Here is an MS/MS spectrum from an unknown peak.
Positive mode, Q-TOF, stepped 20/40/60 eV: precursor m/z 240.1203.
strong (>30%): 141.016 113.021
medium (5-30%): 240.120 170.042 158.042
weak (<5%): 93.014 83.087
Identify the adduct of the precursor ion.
[M+H-H2O]+
Neutral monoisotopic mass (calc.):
257.1227
Elemental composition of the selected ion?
C13H16F2NO+
Label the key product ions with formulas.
170.042 C8H6F2NO+, 158.042 C7H6F2NO+, 141.016 C7H3F2O+, 113.021 C6H3F2+, 83.087 C6H11+
What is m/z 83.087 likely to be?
C6H11+
The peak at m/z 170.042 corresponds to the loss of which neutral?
C5H10
Candidate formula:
C13H17F2NO2
Double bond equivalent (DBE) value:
5
Functional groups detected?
amide; alcohol; benzene ring; aryl fluoride
Identify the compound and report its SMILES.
CC(C)C(C)(O)CNC(=O)c1ccc(F)c(F)c1
Any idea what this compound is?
3,4-difluoro-N-(2-hydroxy-2,3-dimethylbutyl)benzamide
